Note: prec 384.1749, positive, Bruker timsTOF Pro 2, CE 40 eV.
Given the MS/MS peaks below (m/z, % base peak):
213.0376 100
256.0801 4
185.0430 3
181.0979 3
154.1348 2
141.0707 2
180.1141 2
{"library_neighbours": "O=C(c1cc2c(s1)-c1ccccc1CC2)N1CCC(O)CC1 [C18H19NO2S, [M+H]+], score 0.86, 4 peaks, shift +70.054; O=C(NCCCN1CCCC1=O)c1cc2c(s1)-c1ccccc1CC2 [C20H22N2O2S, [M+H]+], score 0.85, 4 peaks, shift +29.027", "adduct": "[M+H]+", "candidate_formulas": "C21H25N3O2S (+2.3 ppm), C23H26ClNO2 (+6.3 ppm), C10H22F5N7O3 (-7.3 ppm); 80 CHNOPSFCl formulas within 10 ppm", "formula": "C21H25N3O2S", "fragments": "256.0801 C15H14NOS+; 213.0376 C13H9OS+; 185.0430 C12H9S+", "groups": "amide; primary amine; benzene ring; piperidine; thiophene", "smiles": "NCCNC(=O)C1CCCN(C(=O)c2cc3c(s2)-c2ccccc2CC3)C1"}
